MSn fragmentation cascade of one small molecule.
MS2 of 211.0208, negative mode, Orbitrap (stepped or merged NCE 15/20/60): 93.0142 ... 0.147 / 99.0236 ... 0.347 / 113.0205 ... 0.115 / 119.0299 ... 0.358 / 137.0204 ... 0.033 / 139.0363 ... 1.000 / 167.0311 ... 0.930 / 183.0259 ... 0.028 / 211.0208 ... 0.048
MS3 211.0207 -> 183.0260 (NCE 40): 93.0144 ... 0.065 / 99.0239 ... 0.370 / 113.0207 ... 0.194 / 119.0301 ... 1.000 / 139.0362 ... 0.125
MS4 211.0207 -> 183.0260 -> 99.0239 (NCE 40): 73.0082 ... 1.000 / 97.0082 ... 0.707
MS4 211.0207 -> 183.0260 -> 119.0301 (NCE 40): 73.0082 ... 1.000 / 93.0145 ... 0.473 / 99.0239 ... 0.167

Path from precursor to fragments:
C10H5F2O3- -(CO)-> C9H5F2O2- -(CHFO2)-> C8H4F-
adduct: [M-H]-
formula: C10H6F2O3
smiles: Cc1c(C(=O)O)oc2c(F)cc(F)cc12
